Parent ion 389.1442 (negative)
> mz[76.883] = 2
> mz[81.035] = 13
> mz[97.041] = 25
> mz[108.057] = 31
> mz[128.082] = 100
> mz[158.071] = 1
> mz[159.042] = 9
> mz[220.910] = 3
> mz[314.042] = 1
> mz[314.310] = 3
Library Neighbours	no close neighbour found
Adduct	[M+HCOO]-
Candidate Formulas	C15H19F3N4O2 (0.0 ppm), C11H25ClN4O6 (-0.8 ppm), C10H20N10O2S (-9.1 ppm); 63 CHNOPSFCl formulas within 10 ppm
Formula	C15H19F3N4O2
Fragments	159.042 C8H6F3-, 128.082 C5H10N3O-, 97.041 C4H5N2O-
Groups	urea, benzene ring, trifluoromethyl
Smiles	CNC(=O)NC1CN(C(=O)NCCc2ccc(C(F)(F)F)cc2)C1
Instrument	Bruker timsTOF Pro 2
Collision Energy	60 eV
Ccs	189.6
